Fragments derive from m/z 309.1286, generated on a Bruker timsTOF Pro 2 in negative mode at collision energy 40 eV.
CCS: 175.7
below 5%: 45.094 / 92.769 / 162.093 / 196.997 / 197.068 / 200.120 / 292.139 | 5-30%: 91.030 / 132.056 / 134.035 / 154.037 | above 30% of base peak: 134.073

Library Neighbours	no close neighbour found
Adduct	[M-H]-
Formula	C13H16F2N6O
Smiles	O=C(c1ccn(CC(F)F)n1)N1CCCCC1c1nc[nH]n1
